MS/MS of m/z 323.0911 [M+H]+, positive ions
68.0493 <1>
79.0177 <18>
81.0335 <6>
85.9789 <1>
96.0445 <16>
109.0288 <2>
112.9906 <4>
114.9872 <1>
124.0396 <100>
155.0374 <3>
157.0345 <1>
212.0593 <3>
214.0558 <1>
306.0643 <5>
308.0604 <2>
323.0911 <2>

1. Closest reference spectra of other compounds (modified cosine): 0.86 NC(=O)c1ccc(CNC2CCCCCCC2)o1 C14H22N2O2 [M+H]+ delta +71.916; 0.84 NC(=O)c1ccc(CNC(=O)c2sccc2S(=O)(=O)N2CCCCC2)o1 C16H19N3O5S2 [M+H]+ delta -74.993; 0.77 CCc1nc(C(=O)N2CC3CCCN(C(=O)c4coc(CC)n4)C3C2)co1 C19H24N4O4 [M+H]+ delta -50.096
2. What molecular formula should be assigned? C14H15ClN4O3
3. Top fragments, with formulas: 306.0643 C14H13ClN3O3+; 124.0396 C6H6NO2+; 112.9906 C4H2ClN2+; 96.0445 C5H6NO+; 81.0335 C5H5O+; 79.0177 C5H3O+
4. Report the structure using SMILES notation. CC(C)c1ncc(Cl)c(C(=O)NCc2ccc(C(N)=O)o2)n1
5. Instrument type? Bruker timsTOF Pro 2
6. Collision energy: 20/40/60 eV combined
7. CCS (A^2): 168.1
